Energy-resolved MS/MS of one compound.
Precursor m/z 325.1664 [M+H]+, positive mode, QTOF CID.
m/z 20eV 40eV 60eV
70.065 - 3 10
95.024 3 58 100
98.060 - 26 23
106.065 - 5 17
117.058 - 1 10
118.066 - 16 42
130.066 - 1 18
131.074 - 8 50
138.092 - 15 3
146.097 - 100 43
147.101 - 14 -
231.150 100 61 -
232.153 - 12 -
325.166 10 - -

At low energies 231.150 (C14H19N2O+) dominates the spectrum; 95.024 (C4H3N2O+) does so at high energies.
Q: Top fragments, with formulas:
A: 231.150 C14H19N2O+, 146.097 C10H12N+, 138.092 C8H12NO+, 131.074 C9H9N+, 130.066 C9H8N+, 118.066 C8H8N+, 106.065 C7H8N+, 98.060 C5H8NO+
Q: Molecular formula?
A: C18H20N4O2
Q: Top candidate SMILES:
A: c1cccc2c1C(CCN1CCCC1=O)CN2C(=O)c1cn[nH]c1
Q: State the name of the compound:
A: 1-{2-[1-(1H-pyrazole-4-carbonyl)-2,3-dihydro-1H-indol-3-yl]ethyl}pyrrolidin-2-one
